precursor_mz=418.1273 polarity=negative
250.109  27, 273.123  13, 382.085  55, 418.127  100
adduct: [M+Cl]-
candidate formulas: C14H22ClN9O2 (-1.6 ppm), C13H25F4NO7 (+3.1 ppm), C16H31Cl2N3OS (+3.7 ppm), C11H22FN7O7 (+3.7 ppm), C19H21N5O4 (-3.8 ppm); 43 CHNOPSFCl formulas within 5 ppm
formula: C19H21N5O4
class: Purine nucleosides
smiles: OCC1OC(n2cnc3c(NC4CCc5ccccc54)ncnc32)C(O)C1O
instrument: Orbitrap ID-X
collision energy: 15% (normalized)
